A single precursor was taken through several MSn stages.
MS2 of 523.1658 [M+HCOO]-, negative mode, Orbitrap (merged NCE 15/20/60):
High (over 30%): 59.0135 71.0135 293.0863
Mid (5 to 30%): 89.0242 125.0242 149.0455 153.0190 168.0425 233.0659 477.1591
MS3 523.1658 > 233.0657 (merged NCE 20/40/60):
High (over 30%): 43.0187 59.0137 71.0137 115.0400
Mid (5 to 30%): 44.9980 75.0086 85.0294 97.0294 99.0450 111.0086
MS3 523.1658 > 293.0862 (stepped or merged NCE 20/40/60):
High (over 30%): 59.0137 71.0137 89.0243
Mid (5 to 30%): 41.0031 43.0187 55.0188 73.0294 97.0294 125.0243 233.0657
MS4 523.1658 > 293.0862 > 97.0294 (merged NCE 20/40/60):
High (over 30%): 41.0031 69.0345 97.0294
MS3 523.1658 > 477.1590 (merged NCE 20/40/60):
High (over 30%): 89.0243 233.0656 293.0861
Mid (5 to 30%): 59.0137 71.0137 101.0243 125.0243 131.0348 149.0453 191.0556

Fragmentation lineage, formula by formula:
C21H31O15- -(C12H18O8)-> C9H13O7-
C21H31O15- -(C10H14O6)-> C11H17O9- -(C6H12O7)-> C5H5O2-
C21H31O15- -(CH2O2)-> C20H29O13-
Neutral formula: C20H30O13. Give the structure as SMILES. COc1cc(OC2OC(COC3OCC(O)C(O)C3O)C(O)C(O)C2O)cc(OC)c1OC. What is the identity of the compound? (2R,3S,4S,5R,6S)-2-[(3,4,5-trihydroxyoxan-2-yl)oxymethyl]-6-(3,4,5-trimethoxyphenoxy)oxane-3,4,5-triol.
